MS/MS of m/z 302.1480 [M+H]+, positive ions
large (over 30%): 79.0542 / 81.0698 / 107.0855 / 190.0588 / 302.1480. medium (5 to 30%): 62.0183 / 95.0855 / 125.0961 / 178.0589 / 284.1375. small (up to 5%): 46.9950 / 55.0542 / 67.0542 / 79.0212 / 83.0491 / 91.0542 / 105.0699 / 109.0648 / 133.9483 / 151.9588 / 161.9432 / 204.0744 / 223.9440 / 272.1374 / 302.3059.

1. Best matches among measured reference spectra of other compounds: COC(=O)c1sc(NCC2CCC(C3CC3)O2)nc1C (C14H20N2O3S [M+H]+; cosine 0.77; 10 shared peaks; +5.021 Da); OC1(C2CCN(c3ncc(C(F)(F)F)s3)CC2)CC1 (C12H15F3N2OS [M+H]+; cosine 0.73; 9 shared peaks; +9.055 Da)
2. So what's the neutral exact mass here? 301.1402
3. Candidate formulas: C9H24FN5OS2 (+0.3 ppm), C16H22ClF2N (-0.5 ppm), C10H24ClN3O5 (+0.9 ppm), C14H18F3N3O (+1.7 ppm), C12H23N5S2 (+4.1 ppm); 15 CHNOPSFCl formulas within 5 ppm
4. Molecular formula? C14H18F3N3O
5. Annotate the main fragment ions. 190.0588 C7H7F3N3+; 107.0855 C8H11+; 79.0542 C6H7+
6. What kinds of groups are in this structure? pyrrolidine, pyrimidine, trifluoromethyl
7. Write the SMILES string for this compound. n1c(C)cc(C(F)(F)F)nc1N1CCCC12CCOCC2
8. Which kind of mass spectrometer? Orbitrap ID-X
9. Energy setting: 30% (normalized)
